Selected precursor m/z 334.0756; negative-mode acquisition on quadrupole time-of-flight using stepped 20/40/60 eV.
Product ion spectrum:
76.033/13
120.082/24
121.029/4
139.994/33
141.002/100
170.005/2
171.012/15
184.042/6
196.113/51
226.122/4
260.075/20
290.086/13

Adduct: [M-H]-
Precursor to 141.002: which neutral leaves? C10H11NO3
State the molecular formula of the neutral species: C16H17NO5S
RDBE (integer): 9
Which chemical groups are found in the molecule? carboxylic acid, methoxy, aniline nitrogen, sulfonamide, benzene ring
Predicted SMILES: c1(C)cccc(N(C)S(=O)(=O)c2ccc(OC)c(C(=O)O)c2)c1
